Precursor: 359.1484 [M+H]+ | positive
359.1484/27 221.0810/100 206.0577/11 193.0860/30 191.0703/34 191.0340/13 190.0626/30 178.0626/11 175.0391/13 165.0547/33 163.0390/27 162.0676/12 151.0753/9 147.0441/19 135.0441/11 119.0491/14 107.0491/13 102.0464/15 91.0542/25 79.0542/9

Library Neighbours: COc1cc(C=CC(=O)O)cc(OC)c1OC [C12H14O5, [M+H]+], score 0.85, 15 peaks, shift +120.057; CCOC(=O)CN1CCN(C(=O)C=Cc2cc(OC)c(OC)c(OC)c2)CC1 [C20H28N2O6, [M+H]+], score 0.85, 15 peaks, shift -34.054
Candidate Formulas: C10H20F2N6O6 (-0.3 ppm), C20H22O6 (-1.4 ppm), C13H19F5N4O2 (-4.7 ppm); 41 CHNOPSFCl formulas within 5 ppm
Formula: C20H22O6
Class: Chalcones and dihydrochalcones
Smiles: COc1ccc(C(=O)C=Cc2cc(OC)c(OC)c(OC)c2)cc1OC
Name: MD2-IN-1
Instrument: Orbitrap ID-X, MSn scans merged into one pseudo-MS2
Collision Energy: merged NCE 20/30/40/60
